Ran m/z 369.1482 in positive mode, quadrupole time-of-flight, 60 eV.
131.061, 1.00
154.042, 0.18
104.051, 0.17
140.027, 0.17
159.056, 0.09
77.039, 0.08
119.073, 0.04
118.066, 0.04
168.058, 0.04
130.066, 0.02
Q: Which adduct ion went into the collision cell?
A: [M+H]+
Q: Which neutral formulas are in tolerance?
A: C20H21ClN4O (+1.5 ppm), C14H25FN2O6S (-2.2 ppm), C14H26Cl2N4O3 (+7.4 ppm), C11H24ClF3N4O4 (-7.9 ppm), C26H18F2 (+8.9 ppm); 99 CHNOPSFCl formulas within 10 ppm
Q: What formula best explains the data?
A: C20H21ClN4O
Q: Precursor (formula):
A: C20H22ClN4O+
Q: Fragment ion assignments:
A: 159.056 C9H7N2O+, 154.042 C8H9ClN+, 140.027 C7H7ClN+, 131.061 C8H7N2+, 104.051 C7H6N+
Q: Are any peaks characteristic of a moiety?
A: 77.039 = phenyl
Q: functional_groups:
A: amide; aniline nitrogen; benzene ring; pyrazole; aryl chloride
Q: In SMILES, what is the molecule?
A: O=C(Cc1n[nH]c2ccccc12)N1CCCN(c2ccccc2Cl)CC1
